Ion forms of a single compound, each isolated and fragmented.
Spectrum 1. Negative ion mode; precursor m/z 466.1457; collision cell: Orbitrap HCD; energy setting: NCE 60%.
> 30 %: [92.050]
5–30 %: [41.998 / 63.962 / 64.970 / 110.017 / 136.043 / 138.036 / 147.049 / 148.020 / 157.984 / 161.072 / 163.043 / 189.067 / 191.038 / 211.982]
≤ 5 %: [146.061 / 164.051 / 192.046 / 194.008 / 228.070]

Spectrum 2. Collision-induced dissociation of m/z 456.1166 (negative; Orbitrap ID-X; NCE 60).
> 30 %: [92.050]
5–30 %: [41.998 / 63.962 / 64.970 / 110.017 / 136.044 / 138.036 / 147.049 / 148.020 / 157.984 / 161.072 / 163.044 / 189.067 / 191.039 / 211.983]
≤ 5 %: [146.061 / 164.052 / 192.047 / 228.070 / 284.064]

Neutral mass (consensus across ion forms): 421.1475 from 466.1457 as [M+HCOO]-, 421.1472 from 456.1166 as [M+Cl]-
formula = C20H24FN3O4S
fragments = from the [M+Cl]- precursor, 189.067 C10H9N2O2-, 136.044 C4H10NO2S-, 92.050 C6H6N-, 64.970 HO2S-, 41.998 CNO-
smiles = CCN(CC)S(=O)(=O)c1cc(C(=O)NC(C)C(=O)Nc2ccccc2)ccc1F
